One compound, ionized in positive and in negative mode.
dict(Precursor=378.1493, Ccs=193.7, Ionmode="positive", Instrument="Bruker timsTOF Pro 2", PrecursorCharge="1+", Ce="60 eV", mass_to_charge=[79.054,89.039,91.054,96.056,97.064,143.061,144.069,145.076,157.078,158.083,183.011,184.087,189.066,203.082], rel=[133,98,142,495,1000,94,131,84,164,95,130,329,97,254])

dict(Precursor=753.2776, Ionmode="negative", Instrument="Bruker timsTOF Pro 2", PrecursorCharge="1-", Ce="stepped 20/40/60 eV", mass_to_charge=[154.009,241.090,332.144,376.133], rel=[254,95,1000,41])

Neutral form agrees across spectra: 377.1420 from 378.1493 as [M+H]+, 377.1424 from 753.2776 as [2M-H]-.
{"formula": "C18H23N3O4S", "fragments": "from the [2M-H]- precursor, 376.133 C18H22N3O4S-, 332.144 C17H22N3O2S-, 154.009 C5H4N3OS-", "smiles": "Cc1cc(NS(=O)(=O)c2ccc(CC(=O)O)cc2)nn1C1CCCCC1", "name": "2-{4-[(1-cyclohexyl-5-methyl-1H-pyrazol-3-yl)sulfamoyl]phenyl}acetic acid"}
